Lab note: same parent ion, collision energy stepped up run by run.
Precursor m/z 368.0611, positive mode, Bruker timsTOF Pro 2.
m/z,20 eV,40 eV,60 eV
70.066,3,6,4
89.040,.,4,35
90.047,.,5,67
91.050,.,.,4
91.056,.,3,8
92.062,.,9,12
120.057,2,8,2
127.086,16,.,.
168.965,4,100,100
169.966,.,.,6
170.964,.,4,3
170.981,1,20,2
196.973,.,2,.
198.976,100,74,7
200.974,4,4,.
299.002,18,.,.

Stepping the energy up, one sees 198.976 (C8H8BrO+) lose its lead to 168.965 (C7H6Br+).
Ionization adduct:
[M+H]+
Which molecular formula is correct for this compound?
C15H18BrN3O3
Report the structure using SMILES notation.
c1cc(Br)cc(CNC(=O)N2CC(=O)N(C3CC3)C2)c1OC
